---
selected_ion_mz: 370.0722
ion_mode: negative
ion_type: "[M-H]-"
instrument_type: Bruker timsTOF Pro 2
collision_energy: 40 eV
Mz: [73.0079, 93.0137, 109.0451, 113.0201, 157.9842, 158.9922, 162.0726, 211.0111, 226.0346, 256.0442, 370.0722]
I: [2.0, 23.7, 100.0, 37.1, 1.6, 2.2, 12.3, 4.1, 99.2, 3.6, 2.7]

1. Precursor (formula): C17H15F3NO3S-
2. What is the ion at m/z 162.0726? C10H9FN-
3. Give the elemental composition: C17H16F3NO3S
4. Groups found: sulfonamide, benzene ring, aryl fluoride
5. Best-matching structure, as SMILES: O=S(=O)(NC1(c2ccc(F)cc2F)CCOCC1)c1cccc(F)c1
